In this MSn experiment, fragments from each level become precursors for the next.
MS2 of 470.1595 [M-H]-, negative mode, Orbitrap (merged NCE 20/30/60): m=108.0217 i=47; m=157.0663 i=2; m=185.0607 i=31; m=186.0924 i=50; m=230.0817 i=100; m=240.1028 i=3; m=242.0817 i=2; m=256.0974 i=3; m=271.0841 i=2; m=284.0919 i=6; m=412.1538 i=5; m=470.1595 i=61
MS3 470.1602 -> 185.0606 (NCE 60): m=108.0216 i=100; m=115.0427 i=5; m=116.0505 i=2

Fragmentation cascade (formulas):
C28H24NO6- -(C16H15NO4)-> C12H9O2-
1. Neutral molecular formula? C28H25NO6
2. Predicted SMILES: c1ccc(Oc2ccc(OCC(=O)Cn3cc(C(=O)C(C)C)c4cc(C(=O)O)ccc43)cc2)cc1
